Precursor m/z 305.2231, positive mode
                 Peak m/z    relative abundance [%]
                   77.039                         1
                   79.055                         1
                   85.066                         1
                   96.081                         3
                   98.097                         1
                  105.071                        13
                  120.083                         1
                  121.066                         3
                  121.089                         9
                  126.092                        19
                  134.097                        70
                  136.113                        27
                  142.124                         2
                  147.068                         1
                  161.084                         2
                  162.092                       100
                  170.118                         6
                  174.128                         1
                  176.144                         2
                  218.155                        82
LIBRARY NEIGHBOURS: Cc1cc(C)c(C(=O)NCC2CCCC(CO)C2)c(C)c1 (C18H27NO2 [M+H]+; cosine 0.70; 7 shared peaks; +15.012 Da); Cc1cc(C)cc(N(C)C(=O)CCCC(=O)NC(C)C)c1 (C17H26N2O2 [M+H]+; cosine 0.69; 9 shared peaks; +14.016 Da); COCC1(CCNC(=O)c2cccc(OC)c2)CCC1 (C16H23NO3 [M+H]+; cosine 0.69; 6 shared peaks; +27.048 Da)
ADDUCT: [M+H]+
NEUTRAL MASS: 304.2151
CANDIDATE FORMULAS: C18H28N2O2 (+2.5 ppm), C16H33O3P (-3.0 ppm), C11H25FN8O (+7.5 ppm); 9 CHNOPSFCl formulas within 10 ppm
FORMULA: C18H28N2O2
FRAGMENTS: 218.155 C14H20NO+; 162.092 C10H12NO+; 136.113 C9H14N+; 134.097 C9H12N+; 126.092 C7H12NO+
RDBE: 6
SMILES: Cc1cc(C)cc(N(C)C(=O)CCCCN2CCOCC2)c1
INSTRUMENT: Bruker timsTOF Pro 2
COLLISION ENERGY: 40 eV
CCS: 181.1
